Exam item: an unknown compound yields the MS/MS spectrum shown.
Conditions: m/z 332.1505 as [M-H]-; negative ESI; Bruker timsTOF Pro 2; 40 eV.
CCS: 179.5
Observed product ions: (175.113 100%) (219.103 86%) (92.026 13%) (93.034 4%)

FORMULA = C18H23NO5
GROUPS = carboxylic acid, amide, benzene ring, morpholine
SMILES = C1OCCN(C(=O)c2cccc(OC3CCCCC3)c2)C1C(=O)O
